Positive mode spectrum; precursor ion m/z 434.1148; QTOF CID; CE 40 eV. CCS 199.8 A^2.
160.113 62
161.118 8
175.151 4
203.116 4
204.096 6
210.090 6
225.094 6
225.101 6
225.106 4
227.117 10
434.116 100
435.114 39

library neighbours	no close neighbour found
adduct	[M+Na]+
neutral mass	411.1253
candidate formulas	C21H21N3O4S (+0.7 ppm), C10H27ClFN7O3S2 (-8.2 ppm), C14H15F2N9O4 (+9.9 ppm); 177 CHNOPSFCl formulas within 10 ppm
formula	C21H21N3O4S
smiles	c1cc(-c2ccccc2S(=O)(=O)NC2CCCN(c3ccc(C)cc3)C2=O)on1
